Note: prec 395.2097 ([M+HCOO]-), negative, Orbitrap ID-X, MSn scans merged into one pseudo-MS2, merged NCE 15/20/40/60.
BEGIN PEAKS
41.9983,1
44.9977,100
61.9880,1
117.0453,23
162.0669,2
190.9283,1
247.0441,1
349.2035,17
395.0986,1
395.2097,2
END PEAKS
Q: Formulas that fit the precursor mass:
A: C21H26N4O (+2.4 ppm), C11H27FN10S (-2.8 ppm), C11H24F2N10O (+3.5 ppm), C21H34S2 (+3.7 ppm), C13H30N6O3S (+4.2 ppm); 14 CHNOPSFCl formulas within 5 ppm
Q: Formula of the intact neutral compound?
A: C21H26N4O
Q: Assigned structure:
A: CC(C)(C)C(N)C(=O)NCc1cccc(Cn2cnc3ccccc32)c1
